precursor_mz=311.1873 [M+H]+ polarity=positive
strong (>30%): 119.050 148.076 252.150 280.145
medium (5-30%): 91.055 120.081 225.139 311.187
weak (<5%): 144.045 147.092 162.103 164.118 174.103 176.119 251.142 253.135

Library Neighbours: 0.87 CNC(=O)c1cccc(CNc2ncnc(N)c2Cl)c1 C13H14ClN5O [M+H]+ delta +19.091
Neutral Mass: 310.1794
Formula: C18H22N4O
Smiles: CNC(=O)c1cccc(CNc2ncnc3c2CCCCC3)c1
Instrument: Bruker timsTOF Pro 2
Collision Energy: 40 eV
Ccs: 178.7
